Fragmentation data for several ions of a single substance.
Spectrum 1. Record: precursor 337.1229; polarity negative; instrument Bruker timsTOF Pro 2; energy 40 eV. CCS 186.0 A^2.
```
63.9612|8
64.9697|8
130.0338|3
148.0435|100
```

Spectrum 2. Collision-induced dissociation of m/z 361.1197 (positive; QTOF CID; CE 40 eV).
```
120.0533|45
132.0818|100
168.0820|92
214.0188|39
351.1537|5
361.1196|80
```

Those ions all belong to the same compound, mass 338.1302 from 337.1229 as [M-H]-, 338.1305 from 361.1197 as [M+Na]+.
Question: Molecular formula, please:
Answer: C16H22N2O4S
Question: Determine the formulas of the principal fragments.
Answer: from the [M+Na]+ precursor, 214.0188 C8H8NO4S+, 132.0818 C9H10N+
Question: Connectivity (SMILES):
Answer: CC1CN(S(=O)(=O)N2CCCC(C(=O)O)C2)Cc2ccccc21
